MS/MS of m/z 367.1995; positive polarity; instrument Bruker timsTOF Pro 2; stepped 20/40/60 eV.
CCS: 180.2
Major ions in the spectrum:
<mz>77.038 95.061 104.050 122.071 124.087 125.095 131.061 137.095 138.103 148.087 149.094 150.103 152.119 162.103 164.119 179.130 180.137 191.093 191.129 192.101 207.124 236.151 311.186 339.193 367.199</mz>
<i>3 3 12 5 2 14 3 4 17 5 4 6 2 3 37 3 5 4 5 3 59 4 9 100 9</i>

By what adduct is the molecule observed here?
[M+H]+
Formula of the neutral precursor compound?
C18H22N8O
Assign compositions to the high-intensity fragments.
207.124 C10H15N4O+, 164.119 C9H14N3+, 138.103 C7H12N3+
Structure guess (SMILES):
CC(C)c1nnc2n1CC(NC(=O)Cn1nnc(-c3ccccc3)n1)CC2
